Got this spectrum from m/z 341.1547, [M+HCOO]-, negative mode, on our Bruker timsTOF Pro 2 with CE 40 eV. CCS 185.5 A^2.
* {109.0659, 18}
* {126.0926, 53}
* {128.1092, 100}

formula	C15H24N2O2S
precursor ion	C16H25N2O4S-
fragments	128.1092 C7H14NO-, 126.0926 C7H12NO-, 109.0659 C7H9O-
smiles	CC(CNC(=O)NC1CCCCC1CO)c1ccsc1
